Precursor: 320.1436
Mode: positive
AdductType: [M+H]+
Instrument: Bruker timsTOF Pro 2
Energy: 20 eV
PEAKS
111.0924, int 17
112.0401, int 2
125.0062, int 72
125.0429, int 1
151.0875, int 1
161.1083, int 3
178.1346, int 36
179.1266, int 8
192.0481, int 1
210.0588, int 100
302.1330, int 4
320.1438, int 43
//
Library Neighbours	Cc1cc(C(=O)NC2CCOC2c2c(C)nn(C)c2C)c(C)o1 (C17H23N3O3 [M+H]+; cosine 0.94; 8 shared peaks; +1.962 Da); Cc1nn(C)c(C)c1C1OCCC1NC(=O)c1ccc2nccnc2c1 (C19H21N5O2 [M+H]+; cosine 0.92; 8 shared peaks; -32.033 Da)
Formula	C16H21N3O2S
Fragments	302.1330 C16H20N3OS+; 210.0588 C10H12NO2S+; 178.1346 C10H16N3+; 125.0062 C6H5OS+; 111.0924 C6H11N2+
Neutral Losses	H2O (water) to 302.1330
Smiles	C1(NC(=O)c2cscc2C)CCOC1c1c(C)nn(C)c1C
